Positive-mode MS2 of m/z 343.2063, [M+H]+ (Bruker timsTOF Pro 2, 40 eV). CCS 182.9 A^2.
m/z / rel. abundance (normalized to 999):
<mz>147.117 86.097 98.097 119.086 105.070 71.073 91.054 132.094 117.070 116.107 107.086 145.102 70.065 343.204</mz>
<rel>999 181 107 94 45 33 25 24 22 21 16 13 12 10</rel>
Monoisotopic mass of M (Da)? 342.1977
State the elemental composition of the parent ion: C17H31N2O3S+
Q: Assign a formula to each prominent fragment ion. 147.117 C11H15+; 98.097 C6H12N+; 86.097 C5H12N+; 71.073 C4H9N+
Looking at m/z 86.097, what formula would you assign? C5H12N+
From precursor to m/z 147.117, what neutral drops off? C6H16N2O3S
State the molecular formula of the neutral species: C17H30N2O3S
Unsaturation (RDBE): 4
Which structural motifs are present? alcohol, tertiary amine, sulfonamide, benzene ring
Please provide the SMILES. Cc1c(C)c(C)c(S(=O)(=O)NCC(C)(O)CN(C)C)c(C)c1C
Name: 1-(dimethylamino)-2-[(2,3,4,5,6-pentamethylbenzenesulfonamido)methyl]propan-2-ol
